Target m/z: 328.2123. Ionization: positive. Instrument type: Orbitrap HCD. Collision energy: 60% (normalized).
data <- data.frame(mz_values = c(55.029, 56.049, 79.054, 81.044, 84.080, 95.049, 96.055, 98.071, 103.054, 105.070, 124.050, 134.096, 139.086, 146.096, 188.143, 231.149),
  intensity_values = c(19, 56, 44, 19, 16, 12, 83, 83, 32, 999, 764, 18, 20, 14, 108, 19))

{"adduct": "[M+H]+", "candidate_formulas": "C13H25F4N5 (+1.3 ppm), C18H33NS2 (-1.3 ppm), C17H29NO5 (+1.4 ppm), C18H25N5O (-2.7 ppm); 10 CHNOPSFCl formulas within 5 ppm", "formula": "C18H25N5O", "fragments": "188.143 C13H18N+; 124.050 C5H6N3O+; 105.070 C8H9+", "smiles": "Cn1ccc(NC(=O)NC2CCN(CCc3ccccc3)CC2)n1"}
